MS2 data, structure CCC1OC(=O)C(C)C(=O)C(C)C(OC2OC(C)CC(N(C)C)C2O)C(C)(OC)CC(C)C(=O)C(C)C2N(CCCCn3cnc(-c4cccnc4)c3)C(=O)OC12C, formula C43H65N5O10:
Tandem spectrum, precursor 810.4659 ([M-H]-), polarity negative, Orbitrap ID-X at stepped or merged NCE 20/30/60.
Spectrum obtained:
144.056 / 100; 635.344 / 84; 85.029 / 77; 155.107 / 65; 153.092 / 59; 810.464 / 48; 297.169 / 42; 453.248 / 39; 303.158 / 31; 123.081 / 24
